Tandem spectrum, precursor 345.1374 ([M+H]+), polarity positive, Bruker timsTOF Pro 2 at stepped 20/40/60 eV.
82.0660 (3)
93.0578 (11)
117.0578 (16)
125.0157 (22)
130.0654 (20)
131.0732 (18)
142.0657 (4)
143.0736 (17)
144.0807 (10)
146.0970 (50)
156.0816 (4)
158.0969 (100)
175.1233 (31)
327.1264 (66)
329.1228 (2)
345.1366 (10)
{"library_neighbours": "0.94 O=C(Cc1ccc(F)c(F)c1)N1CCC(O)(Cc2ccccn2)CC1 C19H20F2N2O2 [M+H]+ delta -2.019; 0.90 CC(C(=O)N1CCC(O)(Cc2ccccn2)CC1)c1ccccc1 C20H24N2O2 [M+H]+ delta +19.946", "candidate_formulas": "C19H21ClN2O2 (+2.8 ppm), C17H17F5N2 (-3.1 ppm), C18H21N2O3P (+3.3 ppm), C12H23F3N4S2 (-4.4 ppm), C11H22F2N4O4S (-8.3 ppm); 72 CHNOPSFCl formulas within 10 ppm", "formula": "C19H21ClN2O2", "fragments": "327.1264 C19H20ClN2O+, 175.1233 C11H15N2+, 158.0969 C11H12N+, 146.0970 C10H12N+, 125.0157 C7H6Cl+", "diagnostic_ions": "125.0157 = chlorobenzyl", "groups": "amide; alcohol; benzene ring; pyridine; piperidine; aryl chloride", "smiles": "O=C(Cc1ccc(Cl)cc1)N1CCC(O)(Cc2ccccn2)CC1"}
